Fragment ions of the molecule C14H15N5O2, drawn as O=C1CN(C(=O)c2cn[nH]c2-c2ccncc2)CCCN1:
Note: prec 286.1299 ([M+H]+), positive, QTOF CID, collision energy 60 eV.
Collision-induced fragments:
mz,intensity,formula
78.034,8,C5H4N+
79.042,5,C5H5N+
89.039,61,
91.050,4,
105.045,29,
116.050,100,
120.045,2,
129.045,5,C8H5N2+
144.051,10,
145.052,31,C7H5N4+
146.070,3,
172.051,63,C9H6N3O+
